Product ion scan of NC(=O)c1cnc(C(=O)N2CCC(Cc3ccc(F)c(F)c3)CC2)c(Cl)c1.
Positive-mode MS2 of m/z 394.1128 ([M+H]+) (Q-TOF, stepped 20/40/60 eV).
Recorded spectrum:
30-100%: 155.0015; 394.1137 [C19H19ClF2N3O2+]
5-30%: 111.9955; 173.0119; 182.9963 [C7H4ClN2O2+]
0-5%: 76.0191; 127.0360 [C7H5F2+]
Collision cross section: 196.5
